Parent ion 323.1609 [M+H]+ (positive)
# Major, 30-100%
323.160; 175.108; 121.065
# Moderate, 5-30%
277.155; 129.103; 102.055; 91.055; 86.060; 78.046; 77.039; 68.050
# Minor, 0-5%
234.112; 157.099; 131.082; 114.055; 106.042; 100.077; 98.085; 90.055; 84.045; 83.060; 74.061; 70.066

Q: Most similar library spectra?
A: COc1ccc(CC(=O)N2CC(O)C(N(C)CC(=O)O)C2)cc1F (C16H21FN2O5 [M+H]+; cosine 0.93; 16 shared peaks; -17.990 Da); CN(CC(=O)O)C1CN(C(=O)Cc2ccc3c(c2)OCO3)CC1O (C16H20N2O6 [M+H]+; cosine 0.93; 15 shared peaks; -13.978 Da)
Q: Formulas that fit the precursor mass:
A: C9H22N8O3S (+0.2 ppm), C16H22N2O5 (+2.3 ppm), C16H31ClS2 (-6.0 ppm), C16H25ClF2O2 (+7.8 ppm), C19H24F2S (-9.5 ppm); 37 CHNOPSFCl formulas within 10 ppm
Q: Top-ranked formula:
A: C16H22N2O5
Q: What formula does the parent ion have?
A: C16H23N2O5+
Q: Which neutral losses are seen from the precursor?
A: CH2O2 (formic acid (or H2O + CO)) to 277.155
Q: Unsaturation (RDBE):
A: 7
Q: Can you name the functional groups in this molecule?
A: carboxylic acid; amide; alcohol; methoxy; tertiary amine; benzene ring; pyrrolidine
Q: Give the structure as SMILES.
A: COc1ccc(CC(=O)N2CC(O)C(N(C)CC(=O)O)C2)cc1
Q: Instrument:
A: Bruker timsTOF Pro 2
Q: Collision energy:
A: stepped 20/40/60 eV
Q: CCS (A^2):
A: 175.3
